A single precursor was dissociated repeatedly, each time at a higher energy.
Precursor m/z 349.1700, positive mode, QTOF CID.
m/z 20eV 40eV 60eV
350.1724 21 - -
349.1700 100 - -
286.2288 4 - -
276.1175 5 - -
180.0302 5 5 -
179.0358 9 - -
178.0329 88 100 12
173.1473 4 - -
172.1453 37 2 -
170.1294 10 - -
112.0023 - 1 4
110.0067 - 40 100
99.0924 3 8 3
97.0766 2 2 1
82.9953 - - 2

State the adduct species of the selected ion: [M+H]+. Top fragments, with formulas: 178.0329 C9H8NOS+; 172.1453 C8H18N3O+. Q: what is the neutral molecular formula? C17H24N4O2S. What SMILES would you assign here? CCNC(=O)CN1CCN(Cc2nc(-c3ccsc3)oc2C)CC1.
